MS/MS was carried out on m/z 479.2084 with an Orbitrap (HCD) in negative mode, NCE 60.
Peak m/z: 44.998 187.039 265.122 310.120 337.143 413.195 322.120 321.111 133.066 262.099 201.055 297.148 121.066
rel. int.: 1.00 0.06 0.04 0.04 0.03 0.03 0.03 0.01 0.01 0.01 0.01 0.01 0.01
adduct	[M+HCOO]-
neutral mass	434.2105
formula	C24H31FO6
precursor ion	C25H32FO8-
fragments	413.195 C24H29O6-; 337.143 C21H21O4-; 310.120 C19H18O4-
class	Lipids and lipid-like molecules > Steroids and steroid derivatives > Hydroxysteroids
name	Triamcinolone acetonide
smiles	CC1(C)OC2CC3C4CCC5=CC(=O)C=CC5(C)C4(F)C(O)CC3(C)C2(C(=O)CO)O1
